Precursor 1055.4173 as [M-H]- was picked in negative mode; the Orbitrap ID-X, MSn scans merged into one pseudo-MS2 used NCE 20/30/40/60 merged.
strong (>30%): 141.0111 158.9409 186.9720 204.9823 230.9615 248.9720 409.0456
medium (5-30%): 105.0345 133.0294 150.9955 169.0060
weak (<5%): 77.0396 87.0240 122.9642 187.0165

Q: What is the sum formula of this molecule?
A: C52H74Cl2O18
Q: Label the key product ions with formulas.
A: 248.9720 C9H7Cl2O4-; 230.9615 C9H5Cl2O3-; 204.9823 C8H7Cl2O2-
Q: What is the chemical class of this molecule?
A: Phenylpropanoids and polyketides / Macrolides and analogues
Q: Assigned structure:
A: CCc1c(Cl)c(O)c(Cl)c(O)c1C(=O)OC1C(C)OC(OCC2=CC=CCC(O)C(C)=CC(CC)C(OC3OC(C)(C)C(OC(=O)C(C)C)C(O)C3O)C(C)=CC(C)=CCC(C(C)O)OC2=O)C(OC)C1O
Q: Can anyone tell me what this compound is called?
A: Fidaxomicin
Q: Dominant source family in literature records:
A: Micromonosporaceae
